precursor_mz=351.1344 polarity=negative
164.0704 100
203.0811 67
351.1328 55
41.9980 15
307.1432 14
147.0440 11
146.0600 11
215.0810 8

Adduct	[M-H]-
Candidate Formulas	C17H24ClF3O2 (0.0 ppm), C20H20N2O4 (-1.8 ppm), C10H22Cl2N10 (+3.1 ppm), C11H19F3N8S (+3.2 ppm), C13H26ClN4O3P (-4.1 ppm); 37 CHNOPSFCl formulas within 5 ppm
Formula	C20H20N2O4
Fragments	307.1432 C19H19N2O2-, 215.0810 C12H11N2O2-, 203.0811 C11H11N2O2-, 164.0704 C9H10NO2-, 147.0440 C9H7O2-, 146.0600 C9H8NO-, 41.9980 CNO-
Class	Amino acids, peptides, and analogues
Groups	carboxylic acid; amide; methoxy; benzene ring; indole
Smiles	n1(CC(=O)NC(Cc2ccccc2)C(=O)O)ccc2cc(OC)ccc21
Name	(2S)-2-))2-(5-methoxyindol-1-yl)acetyl(amino(-3-phenylpropanoic acid
Instrument	Orbitrap ID-X
Collision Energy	NCE 20
